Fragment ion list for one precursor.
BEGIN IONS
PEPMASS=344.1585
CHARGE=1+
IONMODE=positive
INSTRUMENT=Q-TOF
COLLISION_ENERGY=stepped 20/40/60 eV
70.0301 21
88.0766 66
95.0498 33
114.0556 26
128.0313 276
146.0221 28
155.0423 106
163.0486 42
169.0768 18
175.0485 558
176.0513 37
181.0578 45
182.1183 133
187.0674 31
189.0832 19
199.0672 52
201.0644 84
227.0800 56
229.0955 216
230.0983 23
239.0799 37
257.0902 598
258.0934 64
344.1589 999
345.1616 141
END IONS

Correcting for [M+H]+, the parent compound comes out at 344.1585 - 1.0073 = 343.1512 Da.
The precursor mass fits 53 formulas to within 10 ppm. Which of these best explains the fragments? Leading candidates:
C17H24F2NO2P -0.1 ppm, 91%
C11H18FN9O3 -1.3 ppm, 91%
C16H20F3N3O2 +1.3 ppm, 92%
C14H17N9O2 +2.0 ppm, 92%
C12H22N7O3P -2.8 ppm, 90%
On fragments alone C16H20F3N3O2 and C14H17N9O2 are a draw. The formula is C16H20F3N3O2 (+1.3 ppm, RDBE 7).
Taking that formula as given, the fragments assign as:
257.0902 C12H12F3N2O+, loss of morpholine (C4H9NO)
229.0955 C11H12F3N2+, loss of C5H9NO2
227.0800 C11H10F3N2+, loss of C5H11NO2
201.0644 C9H8F3N2+, loss of C7H13NO2
182.1183 C10H16NO2+, loss of C6H5F3N2
175.0485 C7H6F3N2+, loss of C9H15NO2
88.0766 C4H10NO+, loss of C12H11F3N2O
Putative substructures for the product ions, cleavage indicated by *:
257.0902 *C(=O)C1CCN(c2ncccc2C(F)(F)F)CC1
229.0955 *C1CCN(c2ncccc2C(F)(F)F)CC1
227.0800 *C1CCN(c2ncccc2C(F)(F)F)CC1
182.1183 *CCC(CC*)C(=O)N1CCOCC1
Matched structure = 4-{1-[3-(trifluoromethyl)pyridin-2-yl]piperidine-4-carbonyl}morpholine, C16H20F3N3O2, C1CN(c2ncccc2C(F)(F)F)CCC1C(=O)N1CCOCC1
A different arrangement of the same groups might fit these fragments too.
